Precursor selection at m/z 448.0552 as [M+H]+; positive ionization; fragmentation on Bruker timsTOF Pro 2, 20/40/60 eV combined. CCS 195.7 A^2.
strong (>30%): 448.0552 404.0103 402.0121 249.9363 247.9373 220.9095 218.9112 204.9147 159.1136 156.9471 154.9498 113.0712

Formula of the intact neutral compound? C16H22BrN3O5S
Present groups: amide, sulfonamide, carbamate, benzene ring, piperazine, aryl bromide
Give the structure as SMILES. CCOC(=O)N1CCN(C(=O)CCNS(=O)(=O)c2ccc(Br)cc2)CC1
